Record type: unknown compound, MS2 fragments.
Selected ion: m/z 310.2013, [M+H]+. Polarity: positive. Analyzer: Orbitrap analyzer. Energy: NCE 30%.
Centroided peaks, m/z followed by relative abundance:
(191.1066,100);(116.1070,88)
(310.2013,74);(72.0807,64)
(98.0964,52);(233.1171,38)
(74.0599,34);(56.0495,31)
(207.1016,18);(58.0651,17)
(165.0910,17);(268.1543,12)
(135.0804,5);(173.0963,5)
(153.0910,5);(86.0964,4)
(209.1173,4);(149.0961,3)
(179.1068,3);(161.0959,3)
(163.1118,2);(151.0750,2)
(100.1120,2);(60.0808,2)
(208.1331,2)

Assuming [M+H]+, subtracting the adduct gives 310.2013 - 1.0073 = 309.1940 Da for the neutral.
For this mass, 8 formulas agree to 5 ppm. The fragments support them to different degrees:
C17H27NO4 0.0 ppm, 92%
C15H29F2NOS +0.7 ppm, 71%
C11H28N5O3P +3.4 ppm, 90%
Final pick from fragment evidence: C17H27NO4, at 0.0 ppm, RDBE 5.
Fragments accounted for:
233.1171 C14H17O3+, loss of C3H11NO
191.1066 C12H15O2+, loss of C5H13NO2
116.1070 C6H14NO+, loss of C11H14O3
98.0964 C6H12N+, loss of C11H16O4
74.0599 C3H8NO+, loss of C14H20O3
72.0807 C4H10N+, loss of C13H18O4
56.0495 C3H6N+, loss of C14H22O4
Assigned: Metipranolol / C17H27NO4 / CC(=O)Oc1c(C)cc(OCC(O)CNC(C)C)c(C)c1C
Assign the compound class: Benzenoids / Phenol esters
